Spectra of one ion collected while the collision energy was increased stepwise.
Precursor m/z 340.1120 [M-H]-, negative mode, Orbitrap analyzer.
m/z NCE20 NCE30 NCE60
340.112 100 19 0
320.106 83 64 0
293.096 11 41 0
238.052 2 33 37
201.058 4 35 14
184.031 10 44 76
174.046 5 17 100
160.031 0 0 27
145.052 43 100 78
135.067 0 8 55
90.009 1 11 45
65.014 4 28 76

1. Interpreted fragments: 320.106 C16H11FN7-; 293.096 C15H10FN6-; 184.031 C10H3FN3-; 135.067 C6H7N4-; 90.009 C4N3-
2. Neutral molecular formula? C16H13F2N7
3. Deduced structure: CCc1nn(-c2cc(Nc3c(F)cccc3F)ncn2)c(N)c1C#N
